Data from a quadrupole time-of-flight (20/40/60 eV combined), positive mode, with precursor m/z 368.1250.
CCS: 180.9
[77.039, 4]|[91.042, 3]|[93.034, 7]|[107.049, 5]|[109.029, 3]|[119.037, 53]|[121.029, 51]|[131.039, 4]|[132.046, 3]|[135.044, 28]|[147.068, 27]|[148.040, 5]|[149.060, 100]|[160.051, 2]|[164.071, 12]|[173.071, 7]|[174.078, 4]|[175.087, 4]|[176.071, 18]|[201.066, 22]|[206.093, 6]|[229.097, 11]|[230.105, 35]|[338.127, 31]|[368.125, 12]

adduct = [M+H]+
formula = C19H17N3O5
fragments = 149.060 C9H9O2+; 121.029 C7H5O2+; 119.037 C7H5NO+
rdbe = 13
groups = amide, benzene ring
smiles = CCOc1ccc(-c2nonc2NC(=O)C2COc3ccccc3O2)cc1
